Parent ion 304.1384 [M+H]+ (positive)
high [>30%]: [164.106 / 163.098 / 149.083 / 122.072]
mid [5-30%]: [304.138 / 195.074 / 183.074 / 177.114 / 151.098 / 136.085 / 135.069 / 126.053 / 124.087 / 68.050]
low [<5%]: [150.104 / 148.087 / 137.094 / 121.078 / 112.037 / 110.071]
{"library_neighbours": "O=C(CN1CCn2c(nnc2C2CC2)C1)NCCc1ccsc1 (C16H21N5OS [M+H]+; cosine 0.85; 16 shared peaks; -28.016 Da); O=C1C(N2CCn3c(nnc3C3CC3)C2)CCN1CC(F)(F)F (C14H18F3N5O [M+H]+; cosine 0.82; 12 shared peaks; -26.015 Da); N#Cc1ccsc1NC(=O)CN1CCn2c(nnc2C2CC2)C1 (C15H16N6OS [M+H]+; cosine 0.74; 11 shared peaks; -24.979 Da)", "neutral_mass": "303.1307", "formula": "C12H16F3N5O", "fragments": "183.074 C6H10F3N2O+, 177.114 C9H13N4+, 163.098 C8H11N4+, 151.098 C7H11N4+, 136.085 C7H10N3+, 124.087 C6H10N3+, 122.072 C6H8N3+, 68.050 C4H6N+", "smiles": "O=C(CN1CCn2c(nnc2C2CC2)C1)NCC(F)(F)F", "instrument": "Bruker timsTOF Pro 2", "collision_energy": "40 eV", "ccs": "163.7"}
